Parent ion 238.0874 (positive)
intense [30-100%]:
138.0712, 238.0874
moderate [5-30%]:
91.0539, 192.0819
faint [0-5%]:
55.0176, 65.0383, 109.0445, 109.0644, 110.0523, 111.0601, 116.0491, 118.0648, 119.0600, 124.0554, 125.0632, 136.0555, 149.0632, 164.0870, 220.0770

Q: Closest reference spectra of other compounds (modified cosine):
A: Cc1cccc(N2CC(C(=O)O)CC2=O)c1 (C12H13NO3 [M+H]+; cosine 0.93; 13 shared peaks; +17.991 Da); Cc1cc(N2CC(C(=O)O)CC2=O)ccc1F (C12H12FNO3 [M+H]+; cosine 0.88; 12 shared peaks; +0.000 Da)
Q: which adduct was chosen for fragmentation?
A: [M+H]+
Q: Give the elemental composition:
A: C12H12FNO3
Q: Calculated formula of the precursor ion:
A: C12H13FNO3+
Q: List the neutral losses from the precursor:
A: CH2O2 (formic acid (or H2O + CO)) to 192.0819
Q: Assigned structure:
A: Cc1ccc(N2CC(C(=O)O)CC2=O)c(F)c1
Q: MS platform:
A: Orbitrap ID-X
Q: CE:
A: NCE 20/30/60 merged
